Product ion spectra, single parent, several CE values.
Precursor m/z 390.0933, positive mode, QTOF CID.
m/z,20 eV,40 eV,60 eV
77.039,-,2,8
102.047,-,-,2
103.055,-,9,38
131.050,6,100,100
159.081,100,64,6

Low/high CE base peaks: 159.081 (C11H11O+) / 131.050 (C9H7O+).
1. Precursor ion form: [M+H]+
2. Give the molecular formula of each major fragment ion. 159.081 C11H11O+, 131.050 C9H7O+, 103.055 C8H7+
3. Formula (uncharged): C20H20ClNO3S
4. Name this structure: N-(5-chloro-1,1-dioxo-2,3-dihydro-1lambda6-benzothiophen-3-yl)-4-cyclobutyl-N-methylbenzamide
5. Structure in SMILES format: c12ccc(Cl)cc1C(N(C)C(=O)c1ccc(C3CCC3)cc1)CS2(=O)=O
